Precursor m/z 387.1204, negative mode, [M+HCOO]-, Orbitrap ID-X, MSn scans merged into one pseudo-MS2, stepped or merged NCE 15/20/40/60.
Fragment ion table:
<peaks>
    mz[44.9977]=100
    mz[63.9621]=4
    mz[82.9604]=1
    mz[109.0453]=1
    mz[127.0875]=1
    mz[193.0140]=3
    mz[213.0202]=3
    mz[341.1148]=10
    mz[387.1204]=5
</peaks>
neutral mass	342.1225
candidate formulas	C18H24ClFOS (+0.5 ppm), C19H22N2S2 (-0.7 ppm), C13H21F3N2O3S (-0.9 ppm), C9H20FN6O5P (+1.5 ppm); 34 CHNOPSFCl formulas within 5 ppm
formula	C13H21F3N2O3S
fragments	341.1148 C13H20F3N2O3S-, 63.9621 O2S-
smiles	C12(C(F)(F)F)CCCS(=O)(=O)C1CN(CC(=O)NC(C)C)C2
